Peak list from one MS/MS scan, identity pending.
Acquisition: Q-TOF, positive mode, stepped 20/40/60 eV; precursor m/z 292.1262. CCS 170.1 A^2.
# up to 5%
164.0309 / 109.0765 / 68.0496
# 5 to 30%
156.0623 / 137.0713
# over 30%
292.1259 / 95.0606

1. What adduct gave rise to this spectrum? [M+H]+
2. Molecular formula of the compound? C15H15F2N3O
3. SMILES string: Cn1cc(CCC(=O)N2CCc3c(F)ccc(F)c32)cn1
